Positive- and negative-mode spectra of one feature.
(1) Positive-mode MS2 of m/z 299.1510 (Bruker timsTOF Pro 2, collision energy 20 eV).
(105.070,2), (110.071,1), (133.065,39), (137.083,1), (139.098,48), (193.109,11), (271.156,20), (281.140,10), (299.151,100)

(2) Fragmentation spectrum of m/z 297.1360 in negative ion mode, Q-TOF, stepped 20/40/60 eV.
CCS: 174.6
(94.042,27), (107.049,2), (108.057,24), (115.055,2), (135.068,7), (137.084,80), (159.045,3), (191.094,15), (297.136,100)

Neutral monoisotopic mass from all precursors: 298.1437 from 299.1510 as [M+H]+, 298.1433 from 297.1360 as [M-H]-.
Neutral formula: C16H18N4O2. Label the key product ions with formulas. from the [M+H]+ precursor, 281.140 C16H17N4O+, 271.156 C15H19N4O+, 193.109 C9H13N4O+, 139.098 C6H11N4+, 133.065 C9H9O+. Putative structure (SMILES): [nH]1cnnc1C1CCN(C(=O)C2CCc3ccccc3O2)C1. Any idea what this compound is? 3-[1-(3,4-dihydro-2H-1-benzopyran-2-carbonyl)pyrrolidin-3-yl]-4H-1,2,4-triazole.
